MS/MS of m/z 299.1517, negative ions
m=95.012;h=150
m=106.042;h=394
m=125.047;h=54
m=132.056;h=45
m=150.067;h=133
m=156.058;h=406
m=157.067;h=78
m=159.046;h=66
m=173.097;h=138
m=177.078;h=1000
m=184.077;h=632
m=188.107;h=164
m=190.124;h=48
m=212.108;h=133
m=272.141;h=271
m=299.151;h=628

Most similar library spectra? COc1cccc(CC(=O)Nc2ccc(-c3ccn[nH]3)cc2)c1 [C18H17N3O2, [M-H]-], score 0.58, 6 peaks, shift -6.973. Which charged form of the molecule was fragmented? [M-H]-. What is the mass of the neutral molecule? 300.1586. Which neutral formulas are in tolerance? C16H20N4O2 (+1.2 ppm), C10H26Cl2N6 (-2.1 ppm), C13H24ClF3N2 (+3.2 ppm), C14H25N2O3P (-4.3 ppm), C13H26F2O3S (+6.3 ppm); 25 CHNOPSFCl formulas within 10 ppm. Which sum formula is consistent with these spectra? C16H20N4O2. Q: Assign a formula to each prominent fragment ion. 272.141 C15H18N3O2-, 188.107 C12H14NO-, 184.077 C12H10NO-, 177.078 C8H9N4O-, 173.097 C12H13O-. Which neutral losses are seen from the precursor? CHN (hydrogen cyanide) to 272.141. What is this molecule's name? 4-[(2-methoxyphenyl)methyl]-1-(1H-1,2,3-triazole-4-carbonyl)piperidine. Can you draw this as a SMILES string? COc1ccccc1CC1CCN(C(=O)c2c[nH]nn2)CC1. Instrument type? Bruker timsTOF Pro 2. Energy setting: 40 eV. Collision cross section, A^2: 181.8.
